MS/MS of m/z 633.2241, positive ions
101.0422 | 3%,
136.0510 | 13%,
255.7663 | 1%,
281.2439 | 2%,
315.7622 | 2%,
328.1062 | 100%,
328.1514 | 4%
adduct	[2M+Na]+
formula	C15H16FN3O3
smiles	Cc1noc(C2CCN(C(=O)COc3ccccc3F)C2)n1
name	2-(2-fluorophenoxy)-1-[3-(3-methyl-1,2,4-oxadiazol-5-yl)pyrrolidin-1-yl]ethan-1-one
instrument	Bruker timsTOF Pro 2
collision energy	60 eV
ccs	233.1
